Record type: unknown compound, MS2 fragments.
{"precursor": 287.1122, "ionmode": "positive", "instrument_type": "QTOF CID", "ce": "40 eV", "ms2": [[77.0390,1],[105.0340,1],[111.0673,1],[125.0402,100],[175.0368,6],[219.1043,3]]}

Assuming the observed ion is [M+H]+, M is 287.1122 - 1.0073 = 286.1049 Da.
Formula: C12H13F3N4O, +2.7 ppm, RDBE 7 (one of 35 candidates at 10 ppm).
Can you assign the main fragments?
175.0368 C8H6F3O+, loss of C4H8N4
125.0402 C7H6FO+, loss of C5H8F2N4
Substructure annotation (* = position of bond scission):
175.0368 *Cc1ccc(OC(F)F)c(F)c1
125.0402 *Cc1ccc(O*)c(F)c1
Top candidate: N-{[4-(difluoromethoxy)-3-fluorophenyl]methyl}-1,3-dimethyl-1H-1,2,4-triazol-5-amine, C12H13F3N4O, SMILES c1(F)cc(CNc2nc(C)nn2C)ccc1OC(F)F
